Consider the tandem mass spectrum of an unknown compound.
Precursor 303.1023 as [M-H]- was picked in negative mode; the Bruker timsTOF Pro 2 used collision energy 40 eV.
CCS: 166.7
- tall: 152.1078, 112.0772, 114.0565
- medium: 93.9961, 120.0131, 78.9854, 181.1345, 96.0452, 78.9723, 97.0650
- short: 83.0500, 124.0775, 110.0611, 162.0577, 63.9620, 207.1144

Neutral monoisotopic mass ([M-H]-): 303.1023 + 1.0073 = 304.1096 Da
10 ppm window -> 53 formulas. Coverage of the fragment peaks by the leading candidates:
C12H20N2O5S +0.9 ppm, 100%
C11H18FN4O3P -1.6 ppm, 89%
C8H19F2N4O4P -5.3 ppm, 89%
C10H17FN6O2S -7.2 ppm, 100%
Candidate C12H20N2O5S preferred (+0.9 ppm, RDBE 4); candidates such as C10H17FN6O2S achieve the same coverage only with more heteroatom kinds.
Key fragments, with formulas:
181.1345 C10H17N2O-, loss of C2H2O4S
152.1078 C9H14NO-, loss of C3H5NO4S
120.0131 C3H6NO2S-, loss of C9H13NO3
114.0565 C5H8NO2-, loss of C7H11NO3S
112.0772 C6H10NO-, loss of C6H9NO4S
93.9961 CH4NO2S-, loss of C11H15NO3
78.9854 CH3O2S-, loss of C11H16N2O3
Fragment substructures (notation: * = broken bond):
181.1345 *CN(C(=O)C1CCCN(*)C1)C1CC1
114.0565 *N(CC(=O)O)C1CC1
112.0772 *C(=O)C1CCCN(*)C1
93.9961 *N(*)S(C)(=O)=O
ID: O=S(C)(=O)N1CCCC(C(=O)N(CC(=O)O)C2CC2)C1  FORMULA: C12H20N2O5S
